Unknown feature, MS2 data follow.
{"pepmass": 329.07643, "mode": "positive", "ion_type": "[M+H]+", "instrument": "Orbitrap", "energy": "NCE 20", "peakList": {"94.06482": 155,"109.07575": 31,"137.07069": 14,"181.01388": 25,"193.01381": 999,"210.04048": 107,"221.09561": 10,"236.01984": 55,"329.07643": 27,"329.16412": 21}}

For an [M+H]+ ion, the uncharged species has mass 329.07643 - 1.0073 = 328.0692 Da.
Accurate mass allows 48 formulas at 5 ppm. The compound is C17H16N2OS2 (-3.8 ppm, 11 rings plus double bonds).
Product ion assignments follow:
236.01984 C11H10NOS2+, loss of C6H7N
210.04048 C10H12NS2+, loss of C7H5NO
193.01381 C10H9S2+, loss of C7H8N2O
109.07575 C6H9N2+, loss of C11H8OS2
94.06482 C6H8N+, loss of C11H9NOS2
Rough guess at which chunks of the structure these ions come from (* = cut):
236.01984 *C(=O)NCCc1ccc(-c2cccs2)s1
210.04048 *NCCc1ccc(-c2cccs2)s1
193.01381 *CCc1ccc(-c2cccs2)s1
94.06482 *Nc1ccccc1
Note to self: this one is O=C(NCCc1ccc(-c2cccs2)s1)Nc1ccccc1, C17H16N2OS2.
